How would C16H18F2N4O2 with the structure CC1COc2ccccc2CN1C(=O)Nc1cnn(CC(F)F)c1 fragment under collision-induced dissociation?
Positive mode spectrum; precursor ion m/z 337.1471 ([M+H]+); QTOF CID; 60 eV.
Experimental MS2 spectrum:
masses: [77.039, 79.055, 91.055, 92.031, 107.050, 119.086, 146.053, 174.048]
heights: [0.78, 0.23, 0.31, 0.49, 1.00, 0.18, 0.22, 0.13]
Collision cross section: 177.7
